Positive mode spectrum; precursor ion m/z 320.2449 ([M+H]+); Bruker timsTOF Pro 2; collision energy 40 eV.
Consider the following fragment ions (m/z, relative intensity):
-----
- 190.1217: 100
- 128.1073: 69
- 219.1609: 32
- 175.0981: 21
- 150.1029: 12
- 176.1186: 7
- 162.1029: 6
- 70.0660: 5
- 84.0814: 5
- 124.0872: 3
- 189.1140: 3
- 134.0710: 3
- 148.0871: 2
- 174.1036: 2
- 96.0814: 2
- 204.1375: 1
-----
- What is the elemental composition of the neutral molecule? C17H29N5O
- SMILES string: CC1COCCN1CCN1CCN(c2cc(C3CC3)n[nH]2)CC1
